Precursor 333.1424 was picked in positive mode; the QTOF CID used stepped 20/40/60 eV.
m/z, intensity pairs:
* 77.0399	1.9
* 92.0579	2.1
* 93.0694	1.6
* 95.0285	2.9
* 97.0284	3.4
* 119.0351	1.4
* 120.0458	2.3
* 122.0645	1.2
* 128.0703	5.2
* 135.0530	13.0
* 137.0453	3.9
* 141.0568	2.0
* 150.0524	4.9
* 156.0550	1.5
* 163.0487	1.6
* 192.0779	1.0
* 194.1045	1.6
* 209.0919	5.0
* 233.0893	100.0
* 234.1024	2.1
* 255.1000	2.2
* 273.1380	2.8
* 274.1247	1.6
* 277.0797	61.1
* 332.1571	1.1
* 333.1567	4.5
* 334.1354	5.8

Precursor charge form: [M+Na]+. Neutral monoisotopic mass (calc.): 310.1529. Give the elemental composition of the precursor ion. C15H22N2NaO5+. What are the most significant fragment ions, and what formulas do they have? 277.0797 C11H14N2NaO5+; 233.0893 C10H14N2NaO3+; 135.0530 C5H8N2NaO+. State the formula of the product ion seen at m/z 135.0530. C5H8N2NaO+. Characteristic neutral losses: C4H8 (butene) to 277.0797; C5H8O2 (C5H8O2 (Boc group as isobutene + CO2)) to 233.0893. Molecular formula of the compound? C15H22N2O5. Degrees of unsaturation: 6. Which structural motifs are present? ester, amide. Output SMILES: Cc1cc(CNC(=O)C2(C(=O)OC(C)(C)C)CCCO2)no1. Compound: tert-butyl 2-{[(5-methyl-1,2-oxazol-3-yl)methyl]carbamoyl}oxolane-2-carboxylate.
